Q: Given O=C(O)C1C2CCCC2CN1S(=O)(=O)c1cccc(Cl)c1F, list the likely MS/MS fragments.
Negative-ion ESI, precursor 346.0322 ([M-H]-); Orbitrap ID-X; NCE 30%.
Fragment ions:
64.9701 | 2 <HO2S-> / 126.9954 | 23 / 128.9912 | 70 <C6H3ClF-> / 152.0716 | 26 <C8H10NO2-> / 172.9809 | 2 / 190.9576 | 100.
